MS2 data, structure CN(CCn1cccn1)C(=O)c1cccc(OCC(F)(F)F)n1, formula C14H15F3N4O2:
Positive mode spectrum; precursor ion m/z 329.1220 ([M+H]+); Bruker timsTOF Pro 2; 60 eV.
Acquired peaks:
s (>30%): m/z 176.032 / 93.022
m (5-30%): m/z 177.066 / 128.031
w (<5%): m/z 261.085 / 194.044 / 149.022 / 95.037
Collision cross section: 169.5
